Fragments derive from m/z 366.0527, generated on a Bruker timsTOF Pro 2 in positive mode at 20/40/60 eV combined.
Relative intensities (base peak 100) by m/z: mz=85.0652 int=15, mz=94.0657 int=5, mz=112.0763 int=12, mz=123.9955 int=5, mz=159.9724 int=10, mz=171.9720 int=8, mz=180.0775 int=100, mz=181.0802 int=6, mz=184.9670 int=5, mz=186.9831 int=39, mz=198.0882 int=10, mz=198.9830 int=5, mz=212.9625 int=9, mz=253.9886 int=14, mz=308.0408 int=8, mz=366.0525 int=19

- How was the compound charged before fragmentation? [M+H]+
- Which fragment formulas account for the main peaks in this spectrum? 212.9625 C8H3Cl2N2O+, 186.9831 C7H5Cl2N2+, 184.9670 C7H3Cl2N2+, 85.0652 C5H9O+
- Mass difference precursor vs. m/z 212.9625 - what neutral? C7H11N3O
- Chemical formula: C15H13Cl2N5O2
- Enter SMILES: c1(-c2cn(CC3(C)COC3)nn2)nc(-c2c(Cl)cccc2Cl)no1
